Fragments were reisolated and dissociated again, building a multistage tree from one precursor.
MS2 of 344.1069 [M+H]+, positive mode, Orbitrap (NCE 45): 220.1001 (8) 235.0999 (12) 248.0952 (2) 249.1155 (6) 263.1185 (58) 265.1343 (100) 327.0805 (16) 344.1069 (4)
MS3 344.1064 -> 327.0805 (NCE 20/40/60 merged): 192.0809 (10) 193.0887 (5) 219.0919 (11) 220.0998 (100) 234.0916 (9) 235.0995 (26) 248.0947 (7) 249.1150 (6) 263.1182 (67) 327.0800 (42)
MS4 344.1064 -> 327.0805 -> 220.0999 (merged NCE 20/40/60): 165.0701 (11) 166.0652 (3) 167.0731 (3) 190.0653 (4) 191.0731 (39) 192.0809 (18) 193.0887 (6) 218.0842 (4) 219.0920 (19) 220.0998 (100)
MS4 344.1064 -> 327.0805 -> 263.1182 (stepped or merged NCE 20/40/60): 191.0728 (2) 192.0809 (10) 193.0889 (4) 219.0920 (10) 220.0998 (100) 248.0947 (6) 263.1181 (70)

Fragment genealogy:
C17H18N3O3S+ -(H3N)-> C17H15N2O3S+ -(C2H3O3S)-> C15H12N2+
C17H18N3O3S+ -(H3N)-> C17H15N2O3S+ -(O2S)-> C17H15N2O+
Q: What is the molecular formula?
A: C17H17N3O3S
Q: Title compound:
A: Enpp-1-IN-1
Q: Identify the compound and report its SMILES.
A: COc1ccc2c(-c3ccc(CNS(N)(=O)=O)cc3)ccnc2c1
